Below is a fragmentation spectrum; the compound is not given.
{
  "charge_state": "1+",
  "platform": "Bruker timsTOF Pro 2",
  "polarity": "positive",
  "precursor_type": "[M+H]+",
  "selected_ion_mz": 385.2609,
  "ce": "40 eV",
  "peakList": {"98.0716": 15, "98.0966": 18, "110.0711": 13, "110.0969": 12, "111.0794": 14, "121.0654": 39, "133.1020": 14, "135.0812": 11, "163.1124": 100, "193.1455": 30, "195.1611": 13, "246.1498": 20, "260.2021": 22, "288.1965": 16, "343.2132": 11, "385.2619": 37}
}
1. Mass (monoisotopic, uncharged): 384.2525
2. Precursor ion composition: C22H33N4O2+
3. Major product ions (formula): 260.2021 C17H26NO+; 246.1498 C15H20NO2+; 193.1455 C10H17N4+; 163.1124 C11H15O+; 121.0654 C8H9O+
4. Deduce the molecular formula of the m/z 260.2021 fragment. C17H26NO+
5. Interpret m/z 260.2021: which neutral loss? C5H7N3O
6. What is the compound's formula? C22H32N4O2
7. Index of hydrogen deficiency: 9
8. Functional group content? amide; benzene ring; piperidine
9. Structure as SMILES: Cc1nc(C)n(CC2CCCN(C(=O)COc3ccc(C(C)C)c(C)c3)C2)n1
